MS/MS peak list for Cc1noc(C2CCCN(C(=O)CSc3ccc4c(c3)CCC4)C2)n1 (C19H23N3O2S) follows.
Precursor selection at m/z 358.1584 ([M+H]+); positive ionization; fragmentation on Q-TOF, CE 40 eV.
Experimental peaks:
111.0545 37 C5H7N2O+
116.0618 43 C9H8+
125.0708 8 C6H9N2O+
135.0277 25 C8H7S+
139.0876 67 C7H11N2O+
148.0332 21 C9H8S+
163.0581 100 C10H11S+
168.1136 99 C8H14N3O+
